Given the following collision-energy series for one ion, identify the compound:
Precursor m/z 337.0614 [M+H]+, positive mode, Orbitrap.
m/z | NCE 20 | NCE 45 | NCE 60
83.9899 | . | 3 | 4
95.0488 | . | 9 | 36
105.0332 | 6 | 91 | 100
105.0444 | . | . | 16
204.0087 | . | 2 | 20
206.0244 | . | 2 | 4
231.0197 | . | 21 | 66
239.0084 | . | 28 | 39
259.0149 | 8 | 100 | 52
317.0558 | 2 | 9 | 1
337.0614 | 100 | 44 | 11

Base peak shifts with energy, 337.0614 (C16H12F3N2OS+) first, then 105.0332 (C7H5O+) at the top of the ramp.
Question: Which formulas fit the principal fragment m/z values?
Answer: 259.0149 C10H6F3N2OS+, 239.0084 C10H5F2N2OS+, 231.0197 C9H6F3N2S+, 105.0332 C7H5O+
Question: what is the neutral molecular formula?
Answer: C16H11F3N2OS
Question: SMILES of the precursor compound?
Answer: Cc1cc(C(F)(F)F)nc2sc(C(=O)c3ccccc3)c(N)c12
